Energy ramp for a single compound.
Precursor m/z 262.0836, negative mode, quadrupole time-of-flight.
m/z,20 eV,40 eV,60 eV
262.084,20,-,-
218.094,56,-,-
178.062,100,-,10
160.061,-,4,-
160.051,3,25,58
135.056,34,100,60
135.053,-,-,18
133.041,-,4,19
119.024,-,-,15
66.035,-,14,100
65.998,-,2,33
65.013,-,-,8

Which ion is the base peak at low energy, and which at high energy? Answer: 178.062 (C8H8N3O2-) and 66.035 (C4H4N-), respectively.
- What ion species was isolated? [M-H]-
- Anyone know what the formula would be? C12H13N3O4
- Predicted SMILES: O=C1CC(NC(=O)c2cc(=O)[nH]c(C3CC3)n2)CO1
